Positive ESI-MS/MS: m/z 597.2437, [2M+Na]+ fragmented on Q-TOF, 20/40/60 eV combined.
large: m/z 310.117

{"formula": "C15H17N3O3", "rdbe": "9"}
